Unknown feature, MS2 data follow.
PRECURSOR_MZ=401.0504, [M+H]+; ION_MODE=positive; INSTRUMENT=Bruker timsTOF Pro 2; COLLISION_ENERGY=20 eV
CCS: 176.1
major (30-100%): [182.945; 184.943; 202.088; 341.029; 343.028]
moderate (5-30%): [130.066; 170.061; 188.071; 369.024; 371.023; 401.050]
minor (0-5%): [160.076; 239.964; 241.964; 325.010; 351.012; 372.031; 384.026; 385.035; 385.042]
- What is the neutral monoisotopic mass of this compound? 400.0423
- Identify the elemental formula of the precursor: C19H18BrN2O3+
- Main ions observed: 369.024 C18H14BrN2O2+, 341.029 C17H14BrN2O+, 202.088 C12H12NO2+, 182.945 C7H4BrO+, 130.066 C9H8N+
- Fragment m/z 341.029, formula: C17H14BrN2O+
- Which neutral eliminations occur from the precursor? CH4O (methanol) to 369.024
- Peaks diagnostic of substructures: 130.066 = indolylmethyl (quinolinium)
- Predicted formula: C19H17BrN2O3
- Rings/DBs: 12
- So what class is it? Benzene and substituted derivatives
- What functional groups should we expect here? ester, amide, methoxy, benzene ring, indole, aryl bromide
- SMILES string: COC(=O)C(Cc1c[nH]c2ccccc12)NC(=O)c1ccccc1Br
- Which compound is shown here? methyl (2R)-2-[(2-bromophenyl)formamido]-3-(1H-indol-3-yl)propanoate
